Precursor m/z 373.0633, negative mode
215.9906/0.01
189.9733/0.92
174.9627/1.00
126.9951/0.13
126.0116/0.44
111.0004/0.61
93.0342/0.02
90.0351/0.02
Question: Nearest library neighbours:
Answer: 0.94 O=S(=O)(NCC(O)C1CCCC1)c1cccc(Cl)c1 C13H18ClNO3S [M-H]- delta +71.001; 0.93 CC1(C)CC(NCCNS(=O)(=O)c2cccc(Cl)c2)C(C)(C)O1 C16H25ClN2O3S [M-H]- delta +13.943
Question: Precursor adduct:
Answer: [M-H]-
Question: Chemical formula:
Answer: C15H19ClN2O5S
Question: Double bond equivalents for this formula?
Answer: 7
Question: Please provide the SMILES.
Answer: NC(=O)CC1CCCN(S(=O)(=O)c2ccc(C(=O)O)c(Cl)c2)CC1
Question: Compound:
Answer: 4-{[4-(carbamoylmethyl)azepan-1-yl]sulfonyl}-2-chlorobenzoic acid
Question: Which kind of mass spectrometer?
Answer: Bruker timsTOF Pro 2
Question: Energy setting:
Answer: 60 eV
Question: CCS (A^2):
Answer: 175.3
